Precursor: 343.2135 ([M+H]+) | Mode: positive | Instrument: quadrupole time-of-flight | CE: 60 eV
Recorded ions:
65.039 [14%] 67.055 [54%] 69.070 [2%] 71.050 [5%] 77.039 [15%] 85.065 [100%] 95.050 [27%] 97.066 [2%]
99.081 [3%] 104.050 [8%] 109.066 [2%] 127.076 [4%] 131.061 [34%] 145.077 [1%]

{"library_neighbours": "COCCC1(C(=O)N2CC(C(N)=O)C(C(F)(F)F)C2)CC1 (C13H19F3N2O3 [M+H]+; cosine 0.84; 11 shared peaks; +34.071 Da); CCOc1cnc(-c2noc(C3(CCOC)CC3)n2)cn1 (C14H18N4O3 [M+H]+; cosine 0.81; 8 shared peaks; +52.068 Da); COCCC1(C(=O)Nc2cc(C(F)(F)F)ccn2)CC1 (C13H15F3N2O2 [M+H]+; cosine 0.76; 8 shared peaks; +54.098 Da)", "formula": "C19H26N4O2", "fragments": "131.061 C8H7N2+; 104.050 C7H6N+; 95.050 C6H7O+; 85.065 C5H9O+; 77.039 C6H5+; 71.050 C4H7O+; 67.055 C5H7+; 65.039 C5H5+", "diagnostic_ions": "77.039 = phenyl", "groups": "amide; methoxy; tertiary amine; benzene ring; piperazine; imidazole", "smiles": "COCCC1(C(=O)N2CCN(Cc3nc4ccccc4[nH]3)CC2)CC1"}
